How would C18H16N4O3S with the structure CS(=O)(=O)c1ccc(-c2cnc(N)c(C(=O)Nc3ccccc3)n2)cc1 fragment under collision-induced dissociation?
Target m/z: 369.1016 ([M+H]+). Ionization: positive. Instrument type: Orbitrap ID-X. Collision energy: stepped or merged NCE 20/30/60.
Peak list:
| # | m/z (Th) | norm. int. [%] |
| :--- | :--- | :--- |
| 1 | 79.021 | 8.9 |
| 2 | 132.044 | 7.1 |
| 3 | 164.131 | 3.8 |
| 4 | 169.064 | 16.1 |
| 5 | 170.071 | 8.2 |
| 6 | 221.039 | 3.2 |
| 7 | 248.049 | 100.0 |
| 8 | 266.060 | 60.4 |
| 9 | 294.055 | 22.9 |
| 10 | 351.092 | 6.7 |
| 11 | 369.103 | 11.5 |
